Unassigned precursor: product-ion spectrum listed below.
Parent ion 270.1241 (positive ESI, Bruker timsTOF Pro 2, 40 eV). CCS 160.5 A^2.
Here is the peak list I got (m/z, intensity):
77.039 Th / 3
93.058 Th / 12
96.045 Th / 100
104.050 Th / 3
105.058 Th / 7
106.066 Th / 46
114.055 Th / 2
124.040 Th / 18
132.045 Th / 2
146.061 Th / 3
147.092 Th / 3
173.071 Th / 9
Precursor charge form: [M+H]+. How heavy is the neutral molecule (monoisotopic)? 269.1164. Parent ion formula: C15H16N3O2+. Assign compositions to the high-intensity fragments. 173.071 C10H9N2O+; 124.040 C6H6NO2+; 106.066 C7H8N+; 96.045 C5H6NO+; 93.058 C6H7N+. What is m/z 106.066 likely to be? C7H8N+. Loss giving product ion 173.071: C5H7NO. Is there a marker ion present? 77.039 = phenyl. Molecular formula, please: C15H15N3O2. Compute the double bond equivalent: 10. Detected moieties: amide, nitrile, benzene ring. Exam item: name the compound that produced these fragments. N-(2-cyanoethyl)-2-(5-methyl-1,2-oxazol-3-yl)-N-phenylacetamide. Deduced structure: Cc1cc(CC(=O)N(CCC#N)c2ccccc2)no1.
